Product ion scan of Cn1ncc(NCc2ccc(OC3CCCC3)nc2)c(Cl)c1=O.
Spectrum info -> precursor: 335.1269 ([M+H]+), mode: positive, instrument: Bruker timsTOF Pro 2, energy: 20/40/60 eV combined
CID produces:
80.0504 18 C5H6N+
108.0447 100 C6H6NO+
160.0278 96 C5H7ClN3O+
267.0650 70 C11H12ClN4O2+
335.1279 3 C16H20ClN4O2+
Collision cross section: 187.1
